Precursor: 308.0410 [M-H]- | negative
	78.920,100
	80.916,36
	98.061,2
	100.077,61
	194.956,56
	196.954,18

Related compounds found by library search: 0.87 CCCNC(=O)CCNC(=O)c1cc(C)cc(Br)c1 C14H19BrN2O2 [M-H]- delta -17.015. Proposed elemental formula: C13H16BrN3O. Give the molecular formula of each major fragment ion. 194.956 C7H4BrN2-; 100.077 C5H10NO-; 78.920 Br-. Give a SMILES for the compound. CNC(=O)C(C)(C)CNc1ccc(Br)cc1C#N. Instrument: Bruker timsTOF Pro 2. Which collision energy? 40 eV. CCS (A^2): 163.2.
